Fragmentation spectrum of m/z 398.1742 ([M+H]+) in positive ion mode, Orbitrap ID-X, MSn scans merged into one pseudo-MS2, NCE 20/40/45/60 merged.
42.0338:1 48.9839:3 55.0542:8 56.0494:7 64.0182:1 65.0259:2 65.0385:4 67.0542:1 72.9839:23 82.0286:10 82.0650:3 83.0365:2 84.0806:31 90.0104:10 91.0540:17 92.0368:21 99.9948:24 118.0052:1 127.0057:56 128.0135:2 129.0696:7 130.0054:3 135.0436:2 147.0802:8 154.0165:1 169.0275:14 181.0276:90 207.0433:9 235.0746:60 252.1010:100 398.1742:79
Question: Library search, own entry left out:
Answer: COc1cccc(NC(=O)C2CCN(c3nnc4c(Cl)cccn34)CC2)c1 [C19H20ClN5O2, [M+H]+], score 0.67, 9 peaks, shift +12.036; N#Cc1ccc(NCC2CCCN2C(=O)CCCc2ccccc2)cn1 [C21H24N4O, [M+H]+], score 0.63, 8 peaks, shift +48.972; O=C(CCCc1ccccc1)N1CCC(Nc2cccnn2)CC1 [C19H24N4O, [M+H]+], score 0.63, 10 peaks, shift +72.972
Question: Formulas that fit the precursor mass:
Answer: C21H24ClN5O (0.0 ppm), C20H28ClNO5 (+3.3 ppm), C13H22F3N7O4 (-4.1 ppm); 52 CHNOPSFCl formulas within 5 ppm
Question: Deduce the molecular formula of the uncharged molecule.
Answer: C21H24ClN5O
Question: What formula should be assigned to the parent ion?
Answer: C21H25ClN5O+
Question: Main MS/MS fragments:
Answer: 252.1010 C11H15ClN5+, 235.0746 C11H12ClN4+, 181.0276 C7H6ClN4+, 91.0540 C7H7+, 84.0806 C5H10N+
Question: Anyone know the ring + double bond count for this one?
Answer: 12
Question: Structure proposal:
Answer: O=C(CCCc1ccccc1)NC1CCN(c2nnc3ccc(Cl)cn23)CC1
Question: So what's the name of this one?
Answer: N-(1-{6-CHLORO-[1,2,4]TRIAZOLO[4,3-A]PYRIDIN-3-YL}PIPERIDIN-4-YL)-4-PHENYLBUTANAMIDE
